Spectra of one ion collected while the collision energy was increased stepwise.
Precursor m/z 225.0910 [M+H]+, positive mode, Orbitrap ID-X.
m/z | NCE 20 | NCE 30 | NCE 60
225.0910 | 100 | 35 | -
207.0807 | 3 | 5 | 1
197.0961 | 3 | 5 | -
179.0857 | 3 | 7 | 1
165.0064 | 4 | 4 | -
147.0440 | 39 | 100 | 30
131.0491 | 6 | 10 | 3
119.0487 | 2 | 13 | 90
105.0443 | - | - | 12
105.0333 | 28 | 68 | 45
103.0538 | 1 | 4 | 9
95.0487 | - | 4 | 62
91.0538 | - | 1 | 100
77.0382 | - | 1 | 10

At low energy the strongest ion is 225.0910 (C15H13O2+), but at high energy 91.0538 (C7H7+) outgrows it.
Q: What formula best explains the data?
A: C15H12O2
Q: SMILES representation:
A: O=C(C=Cc1ccc(O)cc1)c1ccccc1
Q: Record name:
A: 4-Hydroxychalcone
